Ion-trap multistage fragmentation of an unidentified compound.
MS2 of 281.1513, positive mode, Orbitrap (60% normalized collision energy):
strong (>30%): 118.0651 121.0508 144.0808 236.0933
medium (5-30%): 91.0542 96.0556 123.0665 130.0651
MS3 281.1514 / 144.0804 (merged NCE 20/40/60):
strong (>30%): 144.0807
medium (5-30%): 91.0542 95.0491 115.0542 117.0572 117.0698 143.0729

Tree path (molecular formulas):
C15H17N6+, minus C5H7N5 gives C10H10N+
1. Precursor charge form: [M+H]+
2. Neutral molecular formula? C15H16N6
3. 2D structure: NCCC1CN(c2ncnc3[nH]ncc23)c2ccccc21
